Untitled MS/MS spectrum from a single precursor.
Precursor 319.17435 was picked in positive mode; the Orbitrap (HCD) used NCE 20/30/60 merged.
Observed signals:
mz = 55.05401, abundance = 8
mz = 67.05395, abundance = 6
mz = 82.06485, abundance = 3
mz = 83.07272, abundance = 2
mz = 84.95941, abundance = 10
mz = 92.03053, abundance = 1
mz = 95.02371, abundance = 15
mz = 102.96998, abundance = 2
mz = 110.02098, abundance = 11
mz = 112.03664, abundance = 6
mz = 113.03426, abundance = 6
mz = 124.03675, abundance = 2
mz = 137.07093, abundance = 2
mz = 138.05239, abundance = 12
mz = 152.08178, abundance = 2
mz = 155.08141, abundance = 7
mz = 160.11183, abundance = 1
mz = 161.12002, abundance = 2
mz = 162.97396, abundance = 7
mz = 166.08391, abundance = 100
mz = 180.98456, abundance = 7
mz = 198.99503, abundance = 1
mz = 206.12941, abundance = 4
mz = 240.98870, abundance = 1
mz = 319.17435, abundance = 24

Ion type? [M+H]+. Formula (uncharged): C14H21F3N4O. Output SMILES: C1CC(NC(=O)c2ccn(C(C)C)n2)CN(CC(F)(F)F)C1.
